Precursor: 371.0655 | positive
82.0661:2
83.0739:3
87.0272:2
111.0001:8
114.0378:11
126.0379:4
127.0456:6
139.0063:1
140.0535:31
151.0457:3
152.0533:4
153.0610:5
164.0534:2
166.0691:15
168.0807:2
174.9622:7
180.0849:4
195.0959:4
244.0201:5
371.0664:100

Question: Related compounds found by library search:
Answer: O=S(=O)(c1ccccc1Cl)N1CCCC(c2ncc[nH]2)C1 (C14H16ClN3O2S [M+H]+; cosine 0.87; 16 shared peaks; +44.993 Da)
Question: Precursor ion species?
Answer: [M+H]+
Question: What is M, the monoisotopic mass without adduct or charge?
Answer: 370.0576
Question: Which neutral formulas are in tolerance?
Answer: C16H19ClN2O2S2 (+1.6 ppm), C21H10N2O5 (-2.0 ppm), C12H17Cl2FN4O4 (-7.7 ppm), C10H18N4O7S2 (-9.4 ppm), C11H9ClF2N10O (-9.5 ppm); 181 CHNOPSFCl formulas within 10 ppm
Question: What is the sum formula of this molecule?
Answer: C16H19ClN2O2S2
Question: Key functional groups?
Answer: sulfonamide, benzene ring, piperidine, thiazole, aryl chloride
Question: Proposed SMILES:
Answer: Cc1nc(C2CCCN(S(=O)(=O)c3ccccc3Cl)C2)sc1C
Question: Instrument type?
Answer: Bruker timsTOF Pro 2
Question: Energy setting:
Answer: stepped 20/40/60 eV
Question: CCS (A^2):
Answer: 175.7
